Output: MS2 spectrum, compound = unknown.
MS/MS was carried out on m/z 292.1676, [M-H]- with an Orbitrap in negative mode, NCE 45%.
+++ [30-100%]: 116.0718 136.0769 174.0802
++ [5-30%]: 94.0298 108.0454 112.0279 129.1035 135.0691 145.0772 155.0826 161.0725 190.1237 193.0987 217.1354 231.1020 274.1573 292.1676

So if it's [M-H]-, the molecule itself is 292.1676 + 1.0073 = 293.1749 Da.
Q: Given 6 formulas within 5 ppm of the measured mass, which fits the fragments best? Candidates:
C12H24FN3O4 -0.7 ppm, 41%
C8H23N9OS +0.8 ppm, 31%
C13H28NO4P -2.5 ppm, 27%
C15H23N3O3 +3.2 ppm, 100%
Fragment-based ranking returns C15H23N3O3; error = +3.2 ppm, RDBE = 6.
How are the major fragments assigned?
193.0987 C10H13N2O2-, loss of C5H9NO
174.0802 C10H10N2O-, loss of C5H12NO2
136.0769 C8H10NO-, loss of C7H12N2O2
129.1035 C6H13N2O-, loss of C9H9NO2
112.0279 C4H4N2O2-, loss of C11H18NO
Product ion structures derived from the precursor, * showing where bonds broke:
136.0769 *c1ccc(C(C)C)[nH]c1=O
129.1035 *NC(C(=O)NC)C(C)C
112.0279 *C(=O)NC(*)C(=O)NC
Structure: CNC(=O)C(NC(=O)c1ccc(C(C)C)[nH]c1=O)C(C)C (C15H23N3O3).
